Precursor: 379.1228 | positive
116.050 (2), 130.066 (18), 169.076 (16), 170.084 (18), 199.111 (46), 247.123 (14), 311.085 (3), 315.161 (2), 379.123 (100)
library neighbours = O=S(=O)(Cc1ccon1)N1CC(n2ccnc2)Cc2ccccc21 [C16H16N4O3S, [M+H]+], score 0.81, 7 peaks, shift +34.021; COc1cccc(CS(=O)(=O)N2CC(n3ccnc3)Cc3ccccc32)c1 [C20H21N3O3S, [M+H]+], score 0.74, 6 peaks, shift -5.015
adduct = [M+H]+
neutral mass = 378.1150
candidate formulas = C20H18N4O2S (+1.3 ppm), C18H23N2O3PS (-3.1 ppm), C14H23ClN4O4S (+7.1 ppm); 142 CHNOPSFCl formulas within 10 ppm
formula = C20H18N4O2S
precursor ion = C20H19N4O2S+
fragments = 311.085 C17H15N2O2S+, 170.084 C11H10N2+, 169.076 C11H9N2+, 130.066 C9H8N+
groups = aniline nitrogen; nitrile; sulfonamide; benzene ring; imidazole
name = 3-({[3-(1H-imidazol-1-yl)-1,2,3,4-tetrahydroquinolin-1-yl]sulfonyl}methyl)benzonitrile
smiles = N#Cc1cccc(CS(=O)(=O)N2CC(n3ccnc3)Cc3ccccc32)c1
instrument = Bruker timsTOF Pro 2
collision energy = 20 eV
ccs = 185.9
